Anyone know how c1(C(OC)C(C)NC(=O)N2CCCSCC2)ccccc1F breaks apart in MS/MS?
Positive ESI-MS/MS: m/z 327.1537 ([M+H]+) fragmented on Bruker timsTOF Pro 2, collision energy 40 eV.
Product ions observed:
178.067 5 C10H9FNO+
160.056 5 C10H7FN+
144.048 39
135.061 7 C9H8F+
118.069 100 C5H12NS+
116.054 8 C5H10NS+
116.017 21
101.043 72 C5H9S+
90.038 11 C3H8NS+
88.022 14 C3H6NS+
75.027 13 C3H7S+
73.012 16 C3H5S+
Ion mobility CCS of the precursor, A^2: 173.3
